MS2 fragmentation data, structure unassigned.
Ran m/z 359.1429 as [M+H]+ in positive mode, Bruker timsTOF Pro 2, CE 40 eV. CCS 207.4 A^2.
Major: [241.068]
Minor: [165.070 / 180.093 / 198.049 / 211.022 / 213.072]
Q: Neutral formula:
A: C19H22N2O3S
Q: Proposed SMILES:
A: COCC(NC(=O)c1cc2c(s1)-c1ccccc1C(C)(C)C2)C(N)=O
